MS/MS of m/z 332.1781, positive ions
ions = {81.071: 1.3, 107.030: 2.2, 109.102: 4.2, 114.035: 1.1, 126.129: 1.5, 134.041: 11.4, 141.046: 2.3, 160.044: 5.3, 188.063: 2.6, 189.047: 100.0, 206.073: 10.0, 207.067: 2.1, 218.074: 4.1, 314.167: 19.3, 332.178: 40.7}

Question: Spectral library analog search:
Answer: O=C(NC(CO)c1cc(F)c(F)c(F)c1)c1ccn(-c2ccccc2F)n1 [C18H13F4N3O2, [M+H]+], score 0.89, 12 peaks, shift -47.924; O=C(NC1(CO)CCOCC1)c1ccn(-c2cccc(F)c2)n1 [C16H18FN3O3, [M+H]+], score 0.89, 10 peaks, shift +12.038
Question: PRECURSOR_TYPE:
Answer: [M+H]+
Question: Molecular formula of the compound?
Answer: C18H22FN3O2
Question: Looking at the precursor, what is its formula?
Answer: C18H23FN3O2+
Question: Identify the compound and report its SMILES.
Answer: O=C(NCC1(CCO)CCCC1)c1ccn(-c2cccc(F)c2)n1
Question: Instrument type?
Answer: Bruker timsTOF Pro 2
Question: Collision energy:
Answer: stepped 20/40/60 eV
Question: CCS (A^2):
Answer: 182.5
